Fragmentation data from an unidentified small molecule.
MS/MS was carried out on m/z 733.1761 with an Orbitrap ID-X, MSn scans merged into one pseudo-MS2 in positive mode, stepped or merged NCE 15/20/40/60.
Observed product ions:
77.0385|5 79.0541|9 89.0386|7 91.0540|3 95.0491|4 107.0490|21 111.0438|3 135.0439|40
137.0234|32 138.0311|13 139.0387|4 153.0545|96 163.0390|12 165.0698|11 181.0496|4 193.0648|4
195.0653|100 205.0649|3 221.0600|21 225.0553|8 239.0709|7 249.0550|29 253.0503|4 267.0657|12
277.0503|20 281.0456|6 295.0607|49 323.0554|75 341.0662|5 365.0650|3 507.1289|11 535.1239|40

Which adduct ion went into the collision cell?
[M+H]+
Deduce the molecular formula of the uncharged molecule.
C37H32O16
What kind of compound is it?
Phenylpropanoids and polyketides > 2-arylbenzofuran flavonoids
Propose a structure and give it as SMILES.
COC(=O)C(Cc1ccc(O)c(O)c1)OC(=O)C=Cc1ccc(O)c2c1C(C(=O)OC(Cc1ccc(O)c(O)c1)C(=O)O)C(c1ccc(O)c(O)c1)O2
Annotated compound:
9'-Methyl lithospermate B
